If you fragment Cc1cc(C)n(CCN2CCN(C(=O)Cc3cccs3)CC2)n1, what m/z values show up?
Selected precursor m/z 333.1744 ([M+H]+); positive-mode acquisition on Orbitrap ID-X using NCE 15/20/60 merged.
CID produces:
m/e,intensity [%]
333.1742,100
237.1057,54
113.1070,51
97.0103,24
70.0648,18
194.0634,11
84.0804,9
209.1762,7
56.0492,5
58.0648,4
123.0260,4
98.0835,2
84.0679,2
